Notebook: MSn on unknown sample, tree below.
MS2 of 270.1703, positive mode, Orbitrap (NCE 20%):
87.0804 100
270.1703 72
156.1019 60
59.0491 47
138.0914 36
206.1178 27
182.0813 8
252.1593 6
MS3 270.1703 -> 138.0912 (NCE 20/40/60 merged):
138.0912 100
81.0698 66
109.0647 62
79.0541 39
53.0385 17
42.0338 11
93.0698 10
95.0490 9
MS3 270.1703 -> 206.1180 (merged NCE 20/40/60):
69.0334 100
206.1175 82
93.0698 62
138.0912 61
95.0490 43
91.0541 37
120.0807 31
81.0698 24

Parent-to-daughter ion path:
C14H24NO4+ -(C6H12O3)-> C8H12NO+
C14H24NO4+ -(C2H8O2)-> C12H16NO2+
Ion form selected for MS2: [M+H]+. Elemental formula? C14H23NO4. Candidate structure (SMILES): CCOC(CC)C(=O)N1CCC2(CC1)CC2C(=O)O.
